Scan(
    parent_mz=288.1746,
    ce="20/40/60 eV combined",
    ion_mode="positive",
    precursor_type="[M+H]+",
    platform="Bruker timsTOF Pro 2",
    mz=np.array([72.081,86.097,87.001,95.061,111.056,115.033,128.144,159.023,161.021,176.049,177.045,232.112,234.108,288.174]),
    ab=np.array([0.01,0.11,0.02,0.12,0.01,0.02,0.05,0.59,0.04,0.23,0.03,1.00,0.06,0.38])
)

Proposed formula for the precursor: C13H26N3O2S+. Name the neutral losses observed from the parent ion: C4H8 (butene) to 232.112. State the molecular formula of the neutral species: C13H25N3O2S. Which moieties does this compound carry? sulfonamide, imidazole. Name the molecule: 1-ethyl-N,N-bis(2-methylpropyl)-1H-imidazole-4-sulfonamide. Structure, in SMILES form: CCn1cnc(S(=O)(=O)N(CC(C)C)CC(C)C)c1.
